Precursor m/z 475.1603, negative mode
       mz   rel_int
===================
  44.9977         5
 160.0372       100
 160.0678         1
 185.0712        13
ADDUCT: [M+HCOO]-
FORMULA: C22H21F3N4O2
FRAGMENTS: 185.0712 C11H9N2O-, 160.0372 C7H5F3N-
SMILES: Cc1ccc(-c2ccc(=O)n(CCCNC(=O)Nc3cccc(C(F)(F)F)c3)n2)cc1
INSTRUMENT: Orbitrap ID-X
COLLISION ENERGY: NCE 60%
